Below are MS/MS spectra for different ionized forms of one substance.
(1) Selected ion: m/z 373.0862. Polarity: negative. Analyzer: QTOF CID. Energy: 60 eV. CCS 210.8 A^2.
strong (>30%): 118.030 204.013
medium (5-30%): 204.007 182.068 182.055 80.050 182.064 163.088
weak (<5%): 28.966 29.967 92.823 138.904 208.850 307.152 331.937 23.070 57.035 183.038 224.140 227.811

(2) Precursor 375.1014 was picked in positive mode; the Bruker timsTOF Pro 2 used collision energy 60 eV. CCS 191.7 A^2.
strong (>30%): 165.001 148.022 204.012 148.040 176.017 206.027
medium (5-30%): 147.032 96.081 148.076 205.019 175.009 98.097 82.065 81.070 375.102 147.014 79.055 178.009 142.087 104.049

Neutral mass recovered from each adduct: 374.0935 from 373.0862 as [M-H]-; 374.0941 from 375.1014 as [M+H]+.
Elemental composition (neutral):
C18H18N2O5S
Base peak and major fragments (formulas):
from the [M-H]- precursor, 204.013 C10H6NO2S-, 118.030 C7H4NO-, 80.050 C5H6N-
Give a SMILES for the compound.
CC1(C(=O)O)CCN(C(=O)c2cnc(-c3ccc4c(c3)OCO4)s2)CC1
Proper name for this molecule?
1-[2-(1,3-dioxaindan-5-yl)-1,3-thiazole-5-carbonyl]-4-methylpiperidine-4-carboxylic acid
